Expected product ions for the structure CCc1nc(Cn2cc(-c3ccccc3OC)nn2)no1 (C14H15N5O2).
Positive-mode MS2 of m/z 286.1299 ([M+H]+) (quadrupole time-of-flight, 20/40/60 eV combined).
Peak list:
77.0392:45[C6H5+] 89.0391:42[C7H5+] 90.0467:46[C7H6+] 91.0548:107[C7H7+] 104.0503:87 117.0578:171 118.0417:50 121.0652:59 131.0519:54 132.0489:77 133.0528:118 144.0448:42 145.0524:201 160.0719:153 175.0868:44 186.0680:35[C10H8N3O+] 187.0743:150 202.0978:309 286.1305:999[C14H16N5O2+]
